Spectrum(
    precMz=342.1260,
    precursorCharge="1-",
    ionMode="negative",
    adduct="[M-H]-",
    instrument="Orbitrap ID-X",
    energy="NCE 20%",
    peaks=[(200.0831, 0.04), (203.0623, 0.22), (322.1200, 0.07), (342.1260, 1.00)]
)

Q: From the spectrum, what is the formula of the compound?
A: C18H18FN3O3
Q: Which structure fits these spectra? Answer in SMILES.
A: O=C(CC1CCCC(=O)N1)Nc1ccc(Oc2ccccc2F)nc1
